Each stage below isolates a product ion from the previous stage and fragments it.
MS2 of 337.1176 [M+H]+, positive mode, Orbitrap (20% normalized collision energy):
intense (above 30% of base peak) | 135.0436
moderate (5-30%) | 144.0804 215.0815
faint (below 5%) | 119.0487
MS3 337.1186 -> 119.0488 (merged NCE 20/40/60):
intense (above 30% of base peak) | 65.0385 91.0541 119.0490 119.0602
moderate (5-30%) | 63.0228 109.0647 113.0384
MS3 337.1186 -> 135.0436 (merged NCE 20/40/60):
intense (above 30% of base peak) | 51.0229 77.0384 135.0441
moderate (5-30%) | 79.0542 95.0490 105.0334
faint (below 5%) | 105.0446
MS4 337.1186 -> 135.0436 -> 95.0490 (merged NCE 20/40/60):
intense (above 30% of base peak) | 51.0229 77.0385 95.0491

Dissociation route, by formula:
C19H17N2O4+ -(C11H10N2O3)-> C8H7O+
C19H17N2O4+ -(C11H10N2O2)-> C8H7O2+ -(C2O)-> C6H7O+
Formula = C19H16N2O4
Smiles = c1(C)ccc(-c2cc(C(=O)NCc3ccc4c(c3)OCO4)no2)cc1
